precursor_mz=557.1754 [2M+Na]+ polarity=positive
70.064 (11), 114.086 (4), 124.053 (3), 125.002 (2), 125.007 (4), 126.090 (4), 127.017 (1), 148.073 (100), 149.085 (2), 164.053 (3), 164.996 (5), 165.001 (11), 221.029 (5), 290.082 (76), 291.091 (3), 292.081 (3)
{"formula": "C13H17NO3S", "fragments": "290.082 C13H17NNaO3S+; 148.073 C7H11NNaO+; 126.090 C7H12NO+; 125.007 C6H5OS+; 70.064 C4H8N+", "smiles": "Cc1cscc1C(=O)N(CC(C)C(=O)O)C1CC1", "name": "3-[N-cyclopropyl-1-(4-methylthiophen-3-yl)formamido]-2-methylpropanoic acid", "instrument": "Bruker timsTOF Pro 2", "collision_energy": "60 eV", "ccs": "219.7"}
